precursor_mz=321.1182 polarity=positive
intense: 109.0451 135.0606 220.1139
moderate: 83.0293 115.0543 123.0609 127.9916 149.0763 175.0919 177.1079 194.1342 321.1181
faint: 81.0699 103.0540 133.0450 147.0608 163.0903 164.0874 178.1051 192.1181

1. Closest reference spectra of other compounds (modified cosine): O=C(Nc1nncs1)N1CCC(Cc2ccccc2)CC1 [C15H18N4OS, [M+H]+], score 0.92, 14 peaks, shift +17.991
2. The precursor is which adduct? [M+H]+
3. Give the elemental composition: C15H17FN4OS
4. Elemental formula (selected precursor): C15H18FN4OS+
5. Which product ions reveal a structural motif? 109.0451 = fluorobenzyl
6. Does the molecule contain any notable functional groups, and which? urea; benzene ring; piperidine; aryl fluoride
7. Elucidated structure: O=C(Nc1nncs1)N1CCC(Cc2cccc(F)c2)CC1
8. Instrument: Bruker timsTOF Pro 2
9. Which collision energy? 20/40/60 eV combined
10. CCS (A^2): 181.2
